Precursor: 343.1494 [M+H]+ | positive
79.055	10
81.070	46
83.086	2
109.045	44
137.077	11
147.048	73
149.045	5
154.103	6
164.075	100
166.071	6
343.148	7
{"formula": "C16H23FN2O3S", "fragments": "164.075 C6H14NO2S+; 147.048 C6H11O2S+; 137.077 C9H10F+; 109.045 C7H6F+; 81.070 C6H9+", "diagnostic_ions": "109.045 = fluorobenzyl", "groups": "sulfone, urea, benzene ring, aryl fluoride", "name": "1-[(1,1-dioxo-1lambda6-thian-4-yl)methyl]-3-[1-(4-fluorophenyl)propan-2-yl]urea", "smiles": "CC(Cc1ccc(F)cc1)NC(=O)NCC1CCS(=O)(=O)CC1", "instrument": "Bruker timsTOF Pro 2", "collision_energy": "stepped 20/40/60 eV", "ccs": "174.4"}
